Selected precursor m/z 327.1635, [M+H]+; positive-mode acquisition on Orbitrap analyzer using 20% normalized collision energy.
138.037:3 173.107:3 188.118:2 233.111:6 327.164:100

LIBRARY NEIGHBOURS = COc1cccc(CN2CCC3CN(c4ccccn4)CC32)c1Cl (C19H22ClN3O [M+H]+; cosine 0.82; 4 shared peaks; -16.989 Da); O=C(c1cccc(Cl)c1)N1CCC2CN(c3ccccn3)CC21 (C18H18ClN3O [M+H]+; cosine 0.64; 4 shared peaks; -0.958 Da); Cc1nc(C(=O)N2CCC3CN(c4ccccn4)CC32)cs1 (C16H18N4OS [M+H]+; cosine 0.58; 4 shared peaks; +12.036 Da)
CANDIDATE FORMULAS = C18H22N4S (-0.9 ppm), C10H26N6O2S2 (+1.1 ppm), C15H20F2N4O2 (+2.4 ppm); 18 CHNOPSFCl formulas within 5 ppm
FORMULA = C18H22N4S
PRECURSOR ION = C18H23N4S+
SMILES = c1ccc(N2CC3CCN(Cc4csc(C5CC5)n4)C3C2)nc1
